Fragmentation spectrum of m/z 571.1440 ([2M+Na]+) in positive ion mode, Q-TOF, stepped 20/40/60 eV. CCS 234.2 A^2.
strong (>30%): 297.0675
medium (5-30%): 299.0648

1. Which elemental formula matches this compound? C14H14N2O2S
2. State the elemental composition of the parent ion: C28H28N4NaO4S2+
3. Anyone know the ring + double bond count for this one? 9
